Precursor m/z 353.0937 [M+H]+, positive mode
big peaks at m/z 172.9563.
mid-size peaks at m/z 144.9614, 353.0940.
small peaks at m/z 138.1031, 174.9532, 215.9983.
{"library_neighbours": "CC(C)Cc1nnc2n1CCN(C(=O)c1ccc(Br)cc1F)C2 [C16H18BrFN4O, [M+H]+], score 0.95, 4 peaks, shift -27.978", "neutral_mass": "352.0858", "formula": "C16H18Cl2N4O", "precursor_ion": "C16H19Cl2N4O+", "fragments": "172.9563 C7H3Cl2O+, 144.9614 C6H3Cl2+", "name": "7-(3,4-dichlorobenzoyl)-3-(2-methylpropyl)-5H,6H,7H,8H-[1,2,4]triazolo[4,3-a]pyrazine", "smiles": "CC(C)Cc1nnc2n1CCN(C(=O)c1ccc(Cl)c(Cl)c1)C2", "instrument": "Bruker timsTOF Pro 2", "collision_energy": "40 eV", "ccs": "186.7"}
